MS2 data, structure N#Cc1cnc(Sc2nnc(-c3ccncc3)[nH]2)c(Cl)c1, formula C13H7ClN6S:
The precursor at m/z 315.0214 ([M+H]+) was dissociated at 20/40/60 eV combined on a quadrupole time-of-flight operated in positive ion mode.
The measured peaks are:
78.0348 <2>
79.0427 <8>
80.0502 <3>
105.0453 <59>
118.0533 <2>
123.0144 <12>
150.0254 <4>
220.0739 <3>
228.0335 <3>
251.0397 <3>
252.0472 <10>
255.0438 <19>
279.0455 <6>
287.0159 <3>
315.0222 <100>
CCS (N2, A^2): 175.7
